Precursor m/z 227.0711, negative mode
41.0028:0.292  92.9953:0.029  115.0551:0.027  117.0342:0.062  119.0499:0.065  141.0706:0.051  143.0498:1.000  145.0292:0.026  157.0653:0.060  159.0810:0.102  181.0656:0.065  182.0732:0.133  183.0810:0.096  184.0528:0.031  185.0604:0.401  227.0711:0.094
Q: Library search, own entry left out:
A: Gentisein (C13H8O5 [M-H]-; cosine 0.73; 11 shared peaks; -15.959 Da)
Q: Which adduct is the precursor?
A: [M-H]-
Q: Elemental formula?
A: C14H12O3
Q: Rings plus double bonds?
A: 9
Q: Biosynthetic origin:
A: Shikimates and Phenylpropanoids / Stilbenoids / Monomeric stilbenes
Q: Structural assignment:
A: Oc1ccc(C=Cc2cc(O)cc(O)c2)cc1
Q: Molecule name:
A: resveratrol
Q: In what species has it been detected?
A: Vitis vinifera, Gnetum gnemon, Arachis hypogaea and others
Q: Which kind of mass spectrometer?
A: Orbitrap ID-X
Q: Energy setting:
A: NCE 45
